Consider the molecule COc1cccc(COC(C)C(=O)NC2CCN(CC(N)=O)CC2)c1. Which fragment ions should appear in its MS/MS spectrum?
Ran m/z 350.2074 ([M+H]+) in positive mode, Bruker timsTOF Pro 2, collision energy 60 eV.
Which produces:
1) 77.039: 25
2) 78.046: 18
3) 91.054: 92
4) 94.065: 11
5) 106.042: 11
6) 121.065: 100
